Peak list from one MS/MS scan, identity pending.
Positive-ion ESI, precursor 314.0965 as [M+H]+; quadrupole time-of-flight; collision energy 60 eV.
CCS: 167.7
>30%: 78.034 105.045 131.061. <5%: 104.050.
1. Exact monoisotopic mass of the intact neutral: 313.0885
2. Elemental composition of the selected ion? C16H16N3O2S+
3. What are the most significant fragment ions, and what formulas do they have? 131.061 C8H7N2+
4. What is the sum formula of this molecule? C16H15N3O2S
5. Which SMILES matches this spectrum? CONC(=O)c1ccccc1SCc1cn2ccccc2n1
